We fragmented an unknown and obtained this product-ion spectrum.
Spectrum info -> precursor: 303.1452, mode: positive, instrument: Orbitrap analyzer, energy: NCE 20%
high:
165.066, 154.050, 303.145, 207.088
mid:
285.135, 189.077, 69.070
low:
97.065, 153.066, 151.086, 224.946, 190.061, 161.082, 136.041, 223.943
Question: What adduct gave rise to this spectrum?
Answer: [M+H]+
Question: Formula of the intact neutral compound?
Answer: C15H18N4O3
Question: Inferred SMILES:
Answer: O=C(NCc1noc(C2CCCC2)n1)c1coc(C2CC2)n1
Question: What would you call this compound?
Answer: N-[(5-cyclopentyl-1,2,4-oxadiazol-3-yl)methyl]-2-cyclopropyl-1,3-oxazole-4-carboxamide
